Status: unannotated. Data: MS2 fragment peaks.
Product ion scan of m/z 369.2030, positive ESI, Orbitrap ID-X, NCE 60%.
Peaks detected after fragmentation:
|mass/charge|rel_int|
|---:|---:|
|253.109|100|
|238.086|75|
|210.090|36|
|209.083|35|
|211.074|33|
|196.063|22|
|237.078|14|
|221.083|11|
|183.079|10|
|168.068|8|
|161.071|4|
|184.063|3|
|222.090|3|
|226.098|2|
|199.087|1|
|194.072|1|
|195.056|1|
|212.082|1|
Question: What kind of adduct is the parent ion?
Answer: [M+H]+
Question: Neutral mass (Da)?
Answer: 368.1961
Question: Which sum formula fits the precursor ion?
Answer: C19H25N6O2+
Question: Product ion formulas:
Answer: 253.109 C14H13N4O+, 237.078 C13H9N4O+, 209.083 C12H9N4+
Question: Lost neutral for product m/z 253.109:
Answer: C5H12N2O
Question: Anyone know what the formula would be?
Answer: C19H24N6O2
Question: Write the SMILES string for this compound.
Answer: COc1cccc(Nc2ncnn3ccc(CN4CCC(N)C(O)C4)c23)c1
